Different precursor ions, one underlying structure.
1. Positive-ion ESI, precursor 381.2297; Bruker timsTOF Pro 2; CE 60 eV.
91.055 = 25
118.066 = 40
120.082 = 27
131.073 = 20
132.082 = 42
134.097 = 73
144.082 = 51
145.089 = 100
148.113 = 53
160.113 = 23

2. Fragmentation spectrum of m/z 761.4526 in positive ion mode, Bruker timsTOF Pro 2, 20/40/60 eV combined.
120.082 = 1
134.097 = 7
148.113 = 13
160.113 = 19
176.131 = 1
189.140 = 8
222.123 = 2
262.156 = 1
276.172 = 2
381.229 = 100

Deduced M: 380.2224 from 381.2297 as [M+H]+; 380.2227 from 761.4526 as [2M+H]+.
Give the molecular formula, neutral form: C22H28N4O2
Peak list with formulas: from the [2M+H]+ precursor, 381.229 C22H29N4O2+; 189.140 C12H17N2+; 160.113 C11H14N+; 148.113 C10H14N+; 134.097 C9H12N+
Q: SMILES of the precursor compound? CC1CN(C)c2ccccc2CN1CC(=O)Nc1cccc(C(=O)N(C)C)c1
Structure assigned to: 3-[2-(1,3-dimethyl-2,3,4,5-tetrahydro-1H-1,4-benzodiazepin-4-yl)acetamido]-N,N-dimethylbenzamide
